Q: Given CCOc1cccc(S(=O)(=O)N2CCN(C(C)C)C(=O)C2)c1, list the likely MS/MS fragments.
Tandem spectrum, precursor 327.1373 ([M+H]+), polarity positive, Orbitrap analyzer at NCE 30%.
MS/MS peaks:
44.0494 6 C2H6N+
71.0602 3 C3H7N2+
83.0602 5 C4H7N2+
86.0962 11 C5H12N+
99.0551 11 C4H7N2O+
113.1071 2 C6H13N2+
121.0649 3 C8H9O+
125.1071 3 C7H13N2+
139.0752 25
141.1021 11 C7H13N2O+
149.0709 2
169.0317 8 C8H9O2S+
185.0267 7 C8H9O3S+
228.0691 18 C10H14NO3S+
239.0849 5 C11H15N2O2S+
242.0847 22 C11H16NO3S+
257.0955 100 C11H17N2O3S+
285.0906 8 C12H17N2O4S+
299.1428 26 C14H23N2O3S+
327.1378 3 C15H23N2O4S+
